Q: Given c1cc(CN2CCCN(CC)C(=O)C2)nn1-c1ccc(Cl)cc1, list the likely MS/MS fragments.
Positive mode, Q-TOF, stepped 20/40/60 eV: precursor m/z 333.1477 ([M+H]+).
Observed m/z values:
191.0381:100 333.1479:14 234.0798:13 305.1535:13 248.0957:12 156.0690:11 151.0193:7 129.0583:6 155.0614:6 150.0119:5 111.0003:5
